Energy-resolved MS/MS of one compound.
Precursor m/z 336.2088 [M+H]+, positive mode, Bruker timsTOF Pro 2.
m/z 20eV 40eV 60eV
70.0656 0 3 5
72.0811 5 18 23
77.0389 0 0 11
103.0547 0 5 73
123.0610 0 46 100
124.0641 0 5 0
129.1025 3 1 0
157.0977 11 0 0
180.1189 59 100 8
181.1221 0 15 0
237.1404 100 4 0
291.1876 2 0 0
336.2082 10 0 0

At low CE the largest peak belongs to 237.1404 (C13H18FN2O+); by high CE, 123.0610 (C8H8F+) is largest.
Formula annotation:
C18H26FN3O2
Putative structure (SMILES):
C1(N(CCc2cccc(F)c2)C(=O)CNC(=O)C(N)C(C)C)CC1
